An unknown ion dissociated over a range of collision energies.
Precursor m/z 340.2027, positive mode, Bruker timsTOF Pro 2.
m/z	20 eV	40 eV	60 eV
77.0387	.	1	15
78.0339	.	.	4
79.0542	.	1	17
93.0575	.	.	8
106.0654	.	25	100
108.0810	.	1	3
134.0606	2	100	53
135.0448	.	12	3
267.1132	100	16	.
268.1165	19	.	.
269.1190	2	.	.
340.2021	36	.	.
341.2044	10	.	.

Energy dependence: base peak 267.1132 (C16H15N2O2+) at low CE -> 106.0654 (C7H8N+) at high CE.
- Which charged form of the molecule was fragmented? [M+H]+
- Determine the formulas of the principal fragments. 267.1132 C16H15N2O2+; 134.0606 C8H8NO+; 106.0654 C7H8N+; 77.0387 C6H5+
- Deduce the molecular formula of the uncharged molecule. C20H25N3O2
- Structure, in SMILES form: CCC(C)NC(=O)c1ccc(NC(=O)CCc2ccncc2)c(C)c1
- Which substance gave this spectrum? N-(butan-2-yl)-3-methyl-4-[3-(pyridin-4-yl)propanamido]benzamide
